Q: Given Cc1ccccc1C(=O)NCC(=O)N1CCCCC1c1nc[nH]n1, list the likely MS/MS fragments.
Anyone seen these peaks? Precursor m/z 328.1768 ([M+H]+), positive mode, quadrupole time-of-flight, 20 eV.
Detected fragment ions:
strong (>30%): 153.1142 [C7H13N4+]
medium (5-30%): 84.0811 [C5H10N+] 119.0496 [C8H7O+]
weak (<5%): 176.0711 [C10H10NO2+] 328.1783 [C17H22N5O2+]
